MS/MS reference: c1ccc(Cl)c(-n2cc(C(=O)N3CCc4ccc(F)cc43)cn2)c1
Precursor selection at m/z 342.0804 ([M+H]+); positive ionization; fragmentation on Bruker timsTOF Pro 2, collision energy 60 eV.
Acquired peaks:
strong (>30%): 111.000 114.034 123.000 138.011 142.053 150.011 205.017
medium (5-30%): 115.042 141.045 146.041 149.016 163.007 170.048 177.022 178.008 179.004
CCS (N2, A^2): 179.2
